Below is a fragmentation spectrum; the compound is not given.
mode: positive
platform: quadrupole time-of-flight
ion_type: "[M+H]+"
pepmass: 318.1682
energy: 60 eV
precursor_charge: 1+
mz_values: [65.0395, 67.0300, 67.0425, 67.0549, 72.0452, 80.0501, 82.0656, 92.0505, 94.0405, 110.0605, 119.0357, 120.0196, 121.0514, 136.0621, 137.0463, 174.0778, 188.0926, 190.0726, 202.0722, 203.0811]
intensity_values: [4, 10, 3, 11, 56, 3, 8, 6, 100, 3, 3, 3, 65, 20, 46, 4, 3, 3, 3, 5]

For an [M+H]+ ion, the uncharged species has mass 318.1682 - 1.0073 = 317.1609 Da.
31 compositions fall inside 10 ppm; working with C14H19N7O2 (+2.8 ppm; RDBE 9).
Here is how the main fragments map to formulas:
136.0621 C5H6N5+, loss of C9H14N2O2
121.0514 C5H5N4+, loss of C9H15N3O2
94.0405 C4H4N3+, loss of C10H16N4O2
82.0656 C5H8N+, loss of C9H12N6O2
72.0452 C3H6NO+, loss of C11H14N6O
67.0549 C5H7+, loss of C9H13N7O2
67.0300 C3H3N2+, loss of C11H17N5O2
Assign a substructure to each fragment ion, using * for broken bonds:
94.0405 *c1nccc(N)n1
82.0656 *C1CCN(*)CC1
72.0452 *C(=O)N(C)C
Everything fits CN(C)C(=O)N1CCC(c2nc(-c3nccc(N)n3)no2)CC1, a C14H19N7O2 molecule.
